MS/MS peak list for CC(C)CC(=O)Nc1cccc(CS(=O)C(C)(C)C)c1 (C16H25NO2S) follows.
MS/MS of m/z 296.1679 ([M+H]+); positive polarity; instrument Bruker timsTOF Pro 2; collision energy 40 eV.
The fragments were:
    83.050 [16]
    106.066 [70]
    108.082 [57]
    134.061 [23]
    148.112 [7]
    190.123 [100]
